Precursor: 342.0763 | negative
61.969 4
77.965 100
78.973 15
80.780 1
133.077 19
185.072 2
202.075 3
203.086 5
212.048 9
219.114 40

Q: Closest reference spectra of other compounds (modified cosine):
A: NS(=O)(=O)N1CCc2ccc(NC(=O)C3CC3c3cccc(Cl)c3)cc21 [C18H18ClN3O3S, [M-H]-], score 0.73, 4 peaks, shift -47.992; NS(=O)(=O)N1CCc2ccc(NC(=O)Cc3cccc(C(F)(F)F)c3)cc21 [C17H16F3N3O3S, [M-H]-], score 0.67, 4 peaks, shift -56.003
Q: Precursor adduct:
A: [M-H]-
Q: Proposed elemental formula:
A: C13H17N3O6S
Q: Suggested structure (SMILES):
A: COC(C)(C(=O)O)C(=O)Nc1ccc2c(c1)N(S(N)(=O)=O)CC2
Q: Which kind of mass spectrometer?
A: Bruker timsTOF Pro 2
Q: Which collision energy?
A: 40 eV
Q: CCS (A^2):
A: 231.9
